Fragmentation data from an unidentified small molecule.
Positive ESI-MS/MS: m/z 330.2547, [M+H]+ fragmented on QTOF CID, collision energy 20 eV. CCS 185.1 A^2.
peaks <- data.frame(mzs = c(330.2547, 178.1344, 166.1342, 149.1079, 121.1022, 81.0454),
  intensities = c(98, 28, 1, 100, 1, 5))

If [M+H]+ is correct, the neutral compound is 330.2547 - 1.0073 = 329.2474 Da.
Elemental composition C20H31N3O (+2.2 ppm, RDBE 7), picked from 8 formulas within 10 ppm.
MS2 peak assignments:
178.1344 C10H16N3+, loss of C10H16O
149.1079 C9H13N2+, loss of C11H19NO
81.0454 C4H5N2+, loss of C16H27NO
Fragment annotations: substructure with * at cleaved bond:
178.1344 *CN(*)Cc1ccn(C2CCCC2)n1
149.1079 *Cc1ccn(C2CCCC2)n1
81.0454 *Cc1ccn(*)n1
Top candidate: 2-[(1-cyclopentyl-1H-pyrazol-3-yl)methyl]-1-(oxan-4-yl)-2-azaspiro[3.3]heptane, C20H31N3O, SMILES c1cn(C2CCCC2)nc1CN1CC2(CCC2)C1C1CCOCC1
